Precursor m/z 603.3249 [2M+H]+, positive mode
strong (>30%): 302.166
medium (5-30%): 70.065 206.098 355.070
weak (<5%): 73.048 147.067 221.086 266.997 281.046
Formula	C17H20FN3O
Rdbe	9
Smiles	Cc1n[nH]c(C)c1C1CCCN1C(=O)Cc1cccc(F)c1
Instrument	Bruker timsTOF Pro 2
Collision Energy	40 eV
Ccs	231.5
